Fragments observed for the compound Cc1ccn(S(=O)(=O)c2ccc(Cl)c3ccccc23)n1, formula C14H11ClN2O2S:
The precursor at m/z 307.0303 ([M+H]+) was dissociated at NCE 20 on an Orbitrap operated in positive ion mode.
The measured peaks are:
177.0097 -- 28.3
179.0254 -- 9.7
189.0210 -- 42.6
224.9768 -- 100.0 C10H6ClO2S+
307.0306 -- 5.9 C14H12ClN2O2S+
